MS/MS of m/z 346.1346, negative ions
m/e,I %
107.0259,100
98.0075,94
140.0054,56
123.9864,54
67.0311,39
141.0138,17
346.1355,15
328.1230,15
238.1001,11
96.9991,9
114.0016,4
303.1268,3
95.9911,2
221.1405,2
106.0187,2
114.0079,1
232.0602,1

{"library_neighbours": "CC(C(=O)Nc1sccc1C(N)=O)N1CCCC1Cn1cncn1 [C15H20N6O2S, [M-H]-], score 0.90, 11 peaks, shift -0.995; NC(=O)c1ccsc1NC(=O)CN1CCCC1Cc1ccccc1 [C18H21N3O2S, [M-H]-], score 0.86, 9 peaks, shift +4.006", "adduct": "[M-H]-", "formula": "C16H21N5O2S", "smiles": "c1cnn(CC2CCCN2C(C)C(=O)Nc2sccc2C(N)=O)c1", "instrument": "Bruker timsTOF Pro 2", "collision_energy": "40 eV", "ccs": "181.1"}
